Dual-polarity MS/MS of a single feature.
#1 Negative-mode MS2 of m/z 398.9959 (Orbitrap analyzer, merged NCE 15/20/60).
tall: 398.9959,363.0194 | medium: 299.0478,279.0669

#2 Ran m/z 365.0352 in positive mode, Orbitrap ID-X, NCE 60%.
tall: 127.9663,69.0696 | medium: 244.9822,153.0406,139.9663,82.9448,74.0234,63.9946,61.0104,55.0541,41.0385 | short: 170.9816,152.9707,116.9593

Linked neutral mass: 364.0265 from 398.9959 as [M+Cl]-, 364.0279 from 365.0352 as [M+H]+
formula: C12H20Cl4N2O2
fragments: from the [M+Cl]- precursor, 363.0194 C12H19Cl4N2O2-; 299.0478 C11H18Cl3N2O-; 279.0669 C11H17Cl2N2O2-
class: Carboxylic acids and derivatives / Carboxylic acid derivatives
smiles: O=C(NCCCCCCCCNC(=O)C(Cl)Cl)C(Cl)Cl
